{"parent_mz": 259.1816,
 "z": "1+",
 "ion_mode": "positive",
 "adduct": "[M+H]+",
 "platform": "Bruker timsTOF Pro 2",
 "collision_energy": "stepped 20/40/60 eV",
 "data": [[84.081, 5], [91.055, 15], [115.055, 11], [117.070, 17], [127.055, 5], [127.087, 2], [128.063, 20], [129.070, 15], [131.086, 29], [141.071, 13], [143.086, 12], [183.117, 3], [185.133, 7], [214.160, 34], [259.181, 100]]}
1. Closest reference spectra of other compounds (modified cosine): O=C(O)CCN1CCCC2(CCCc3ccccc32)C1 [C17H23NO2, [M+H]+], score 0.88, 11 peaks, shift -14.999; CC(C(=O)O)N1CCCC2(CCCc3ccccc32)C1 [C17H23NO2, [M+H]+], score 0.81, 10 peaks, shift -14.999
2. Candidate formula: C16H22N2O
3. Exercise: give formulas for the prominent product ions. 214.160 C15H20N+; 143.086 C11H11+; 141.071 C11H9+; 131.086 C10H11+; 129.070 C10H9+; 128.063 C10H8+; 117.070 C9H9+; 91.055 C7H7+
4. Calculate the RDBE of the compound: 7
5. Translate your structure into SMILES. NC(=O)CN1CCCC1C1CCCc2ccccc21
